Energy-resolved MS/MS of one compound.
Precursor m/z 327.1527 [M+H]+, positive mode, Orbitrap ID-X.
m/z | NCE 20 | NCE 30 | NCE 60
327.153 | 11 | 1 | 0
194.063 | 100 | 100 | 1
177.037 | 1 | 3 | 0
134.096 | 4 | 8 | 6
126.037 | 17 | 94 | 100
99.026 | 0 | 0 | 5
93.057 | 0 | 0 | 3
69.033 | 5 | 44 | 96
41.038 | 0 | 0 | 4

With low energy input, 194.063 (C10H12NOS+) is the prominent product ion; with high energy input, 126.037 (C6H8NS+) is.
FRAGMENTS	194.063 C10H12NOS+, 126.037 C6H8NS+, 69.033 C4H5O+
FORMULA	C19H22N2OS
SMILES	O=C(NCC(c1ccsc1)N1CCc2ccccc2C1)C1CC1
